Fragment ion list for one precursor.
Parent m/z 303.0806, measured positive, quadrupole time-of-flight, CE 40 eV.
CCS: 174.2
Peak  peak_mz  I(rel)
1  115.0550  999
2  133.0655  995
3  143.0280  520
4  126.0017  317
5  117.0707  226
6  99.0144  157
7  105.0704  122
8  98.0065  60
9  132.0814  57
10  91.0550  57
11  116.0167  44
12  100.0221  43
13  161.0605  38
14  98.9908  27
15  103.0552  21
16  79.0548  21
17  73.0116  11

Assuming [M+H]+, what neutral mass results? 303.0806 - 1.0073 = 302.0733 Da.
Candidates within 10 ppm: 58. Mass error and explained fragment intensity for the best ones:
C12H15FN2O4S -1.1 ppm, 100%
C15H14N2O3S +2.7 ppm, 100%
C10H15ClN6OS +5.5 ppm, 100%
C9H15N6O2PS +6.1 ppm, 100%
Tie-break: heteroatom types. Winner C15H14N2O3S (+2.7 ppm, RDBE 10); runner-up C12H15FN2O4S needs more element kinds.
Peak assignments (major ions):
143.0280 C5H7N2OS+, loss of C10H8O2
133.0655 C9H9O+, loss of C6H6N2O2S
126.0017 C5H4NOS+, loss of C10H11NO2
117.0707 C9H9+, loss of C6H6N2O3S
115.0550 C9H7+, loss of C6H8N2O3S
Here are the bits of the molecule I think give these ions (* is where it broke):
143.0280 *NC(=O)Cc1cncs1
126.0017 *C(=O)Cc1cncs1
117.0707 *C1CC(*)c2ccccc21
115.0550 *C1CC(*)c2ccccc21
Identity: 3-[2-(1,3-thiazol-5-yl)acetamido]-2,3-dihydro-1H-indene-1-carboxylic acid, C15H14N2O3S, structure O=C(Cc1cncs1)NC1CC(C(=O)O)c2ccccc21.
